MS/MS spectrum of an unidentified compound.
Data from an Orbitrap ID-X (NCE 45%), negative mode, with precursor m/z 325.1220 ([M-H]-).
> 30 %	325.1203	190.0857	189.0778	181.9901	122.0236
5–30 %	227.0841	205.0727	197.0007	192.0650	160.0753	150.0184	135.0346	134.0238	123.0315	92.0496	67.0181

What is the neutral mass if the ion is [M-H]-? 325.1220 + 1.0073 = 326.1293 Da.
Note: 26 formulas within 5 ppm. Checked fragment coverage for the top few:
C9H23N6O3PS +0.9 ppm, 77%
C15H22N2O4S -2.3 ppm, 100%
C15H19FN2O5 +4.5 ppm, 77%
Checked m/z 135.0346 again - fits C4H9NO2S- under C15H22N2O4S, nothing fits under C15H19FN2O5.
Looks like C15H22N2O4S is the answer: fragments fit, -2.3 ppm, RDBE 6.
Major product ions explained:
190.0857 C11H12NO2-, loss of C4H9NO2S
189.0778 C11H11NO2-, loss of C4H10NO2S
181.9901 C7H4NO3S-, loss of C8H17NO
92.0496 C6H6N-, loss of C9H15NO4S
67.0181 C4H3O-, loss of C11H18N2O3S
Annotation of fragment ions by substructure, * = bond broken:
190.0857 *c1ccc(NC(=O)C2CCCO2)cc1
189.0778 *c1ccc(NC(=O)C2CCCO2)cc1
181.9901 *C(=O)Nc1ccc(S(*)(=O)=O)cc1
92.0496 *Nc1ccc(*)cc1
Best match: N-[4-(tert-butylsulfamoyl)phenyl]oxolane-2-carboxamide (C15H22N2O4S), SMILES CC(C)(C)NS(=O)(=O)c1ccc(NC(=O)C2CCCO2)cc1
